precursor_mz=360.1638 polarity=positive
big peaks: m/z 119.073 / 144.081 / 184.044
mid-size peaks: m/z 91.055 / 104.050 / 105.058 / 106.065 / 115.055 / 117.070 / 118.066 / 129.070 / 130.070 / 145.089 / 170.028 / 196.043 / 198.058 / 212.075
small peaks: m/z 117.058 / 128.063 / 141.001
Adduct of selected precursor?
[M+H]+
Empirical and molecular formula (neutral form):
C20H25NO3S
Which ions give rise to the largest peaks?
212.075 C10H14NO2S+, 184.044 C8H10NO2S+, 145.089 C10H11N+, 144.081 C10H10N+, 119.073 C8H9N+
Which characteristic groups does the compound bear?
sulfone, alcohol, aniline nitrogen, benzene ring, piperidine
Top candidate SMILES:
c1cc(N2CCC(c3ccccc3)C(CO)C2)ccc1S(=O)(=O)CC
Which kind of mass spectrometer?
Bruker timsTOF Pro 2
Collision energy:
60 eV
Collision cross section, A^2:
190.8
